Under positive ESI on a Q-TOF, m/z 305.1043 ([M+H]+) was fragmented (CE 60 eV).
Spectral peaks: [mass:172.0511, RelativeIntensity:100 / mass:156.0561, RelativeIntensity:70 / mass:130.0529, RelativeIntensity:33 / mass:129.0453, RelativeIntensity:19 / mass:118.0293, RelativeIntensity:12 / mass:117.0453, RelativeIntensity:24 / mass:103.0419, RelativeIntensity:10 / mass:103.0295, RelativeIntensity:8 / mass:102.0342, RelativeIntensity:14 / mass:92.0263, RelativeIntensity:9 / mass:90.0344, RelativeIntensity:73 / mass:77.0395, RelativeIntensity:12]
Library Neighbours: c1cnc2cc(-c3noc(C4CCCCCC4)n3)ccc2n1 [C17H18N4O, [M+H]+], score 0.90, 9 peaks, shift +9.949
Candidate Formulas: C16H17ClN2O2 (-2.7 ppm), C17H12N4O2 (+3.3 ppm), C13H20O6S (-3.4 ppm), C10H22Cl2N2O4 (+4.5 ppm), C15H22Cl2O2 (-8.8 ppm); 54 CHNOPSFCl formulas within 10 ppm
Formula: C17H12N4O2
Precursor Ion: C17H13N4O2+
Fragments: 130.0529 C8H6N2+, 129.0453 C8H5N2+, 117.0453 C7H5N2+, 77.0395 C6H5+
Smiles: COc1ccc(-c2nc(-c3ccc4nccnc4c3)no2)cc1
Name: 6-[5-(4-methoxyphenyl)-1,2,4-oxadiazol-3-yl]quinoxaline
